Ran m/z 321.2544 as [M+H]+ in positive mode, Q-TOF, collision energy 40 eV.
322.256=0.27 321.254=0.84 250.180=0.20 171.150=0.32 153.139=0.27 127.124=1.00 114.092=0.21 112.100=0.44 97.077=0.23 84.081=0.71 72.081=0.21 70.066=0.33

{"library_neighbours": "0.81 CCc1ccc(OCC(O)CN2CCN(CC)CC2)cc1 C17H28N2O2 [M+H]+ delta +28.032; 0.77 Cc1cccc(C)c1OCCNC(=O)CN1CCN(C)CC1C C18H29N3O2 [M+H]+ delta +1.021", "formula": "C19H32N2O2", "fragments": "127.124 C7H15N2+; 112.100 C6H12N2+; 84.081 C5H10N+", "smiles": "CCN1CCN(CC(O)COc2ccc(C(C)(C)C)cc2)CC1"}
